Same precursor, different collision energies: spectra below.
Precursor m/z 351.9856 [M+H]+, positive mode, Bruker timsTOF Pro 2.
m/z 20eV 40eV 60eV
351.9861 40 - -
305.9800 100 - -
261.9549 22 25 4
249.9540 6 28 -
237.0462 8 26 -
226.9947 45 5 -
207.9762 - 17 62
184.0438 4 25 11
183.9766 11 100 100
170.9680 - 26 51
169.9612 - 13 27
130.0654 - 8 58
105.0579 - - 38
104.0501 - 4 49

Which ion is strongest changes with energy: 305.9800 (C10H13BrNO3S+) at the low end, 183.9766 (C7H7BrN+) at the high end.
FORMULA: C11H14BrNO5S
SMILES: CC(O)(CNc1c(Br)cccc1S(C)(=O)=O)C(=O)O
